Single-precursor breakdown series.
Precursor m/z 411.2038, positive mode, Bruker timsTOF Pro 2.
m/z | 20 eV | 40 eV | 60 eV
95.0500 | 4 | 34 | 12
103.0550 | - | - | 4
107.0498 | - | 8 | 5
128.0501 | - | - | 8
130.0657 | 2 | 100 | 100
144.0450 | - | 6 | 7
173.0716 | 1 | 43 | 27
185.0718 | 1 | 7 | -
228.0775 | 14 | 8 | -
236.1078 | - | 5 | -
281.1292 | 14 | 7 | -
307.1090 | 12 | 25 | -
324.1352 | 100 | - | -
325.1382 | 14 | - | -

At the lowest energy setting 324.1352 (C18H18N3O3+) is the base peak; at the highest, 130.0657 (C9H8N+) is.
Adduct	[M+H]+
Formula	C22H26N4O4
Smiles	Cc1ccc(C(CNC(=O)Cn2cc(C(N)=O)c3ccccc32)N2CCOCC2)o1
